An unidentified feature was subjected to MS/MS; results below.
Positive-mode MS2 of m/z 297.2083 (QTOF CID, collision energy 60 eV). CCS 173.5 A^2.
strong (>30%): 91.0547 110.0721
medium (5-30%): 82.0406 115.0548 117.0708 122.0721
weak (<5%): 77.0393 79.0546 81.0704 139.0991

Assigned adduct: [M+H]+. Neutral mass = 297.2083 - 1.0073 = 296.2010 Da.
Mass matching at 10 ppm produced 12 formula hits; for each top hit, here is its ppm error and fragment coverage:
C15H25FN4O -0.7 ppm, 97%
C18H24N4 +3.1 ppm, 100%
C15H28N4S -8.3 ppm, 97%
Most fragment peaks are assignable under C18H24N4, so it is kept (+3.1 ppm, RDBE 9).
Fragment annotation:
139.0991 C6H11N4+, loss of C12H14
122.0721 C6H8N3+, loss of C12H17N
117.0708 C9H9+, loss of C9H16N4
115.0548 C9H7+, loss of C9H18N4
110.0721 C5H8N3+, loss of C13H17N
91.0547 C7H7+, loss of C11H18N4; benzyl/tropylium
82.0406 C3H4N3+, loss of C15H21N
Bond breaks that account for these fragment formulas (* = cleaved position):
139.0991 *NCc1nnc2n1CCC2
122.0721 *Cc1nnc2n1CCC2
110.0721 *c1nnc2n1CCC2
91.0547 *C(*)c1ccccc1
ID: c1ccc(C(CC2CCC2)NCc2nnc3n2CCC3)cc1  FORMULA: C18H24N4
